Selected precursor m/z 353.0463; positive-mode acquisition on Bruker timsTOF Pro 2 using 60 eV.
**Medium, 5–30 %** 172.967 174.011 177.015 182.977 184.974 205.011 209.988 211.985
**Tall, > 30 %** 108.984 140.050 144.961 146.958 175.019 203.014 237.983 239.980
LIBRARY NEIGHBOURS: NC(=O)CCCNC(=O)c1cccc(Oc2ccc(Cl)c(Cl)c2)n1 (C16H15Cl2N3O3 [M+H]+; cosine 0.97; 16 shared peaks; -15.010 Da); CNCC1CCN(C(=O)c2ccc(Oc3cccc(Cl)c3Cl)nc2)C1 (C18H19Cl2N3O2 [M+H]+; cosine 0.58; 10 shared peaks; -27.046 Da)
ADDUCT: [M+H]+
FORMULA: C16H14Cl2N2O3
FRAGMENTS: 237.983 C11H6Cl2NO+; 209.988 C10H6Cl2N+; 174.011 C10H5ClN+; 144.961 C6H3Cl2+; 108.984 C6H2Cl+
SMILES: O=C(c1cccc(Oc2ccc(Cl)c(Cl)c2)n1)N1CCC(O)C1
NAME: (3S)-1-[6-(3,4-dichlorophenoxy)pyridine-2-carbonyl]pyrrolidin-3-ol
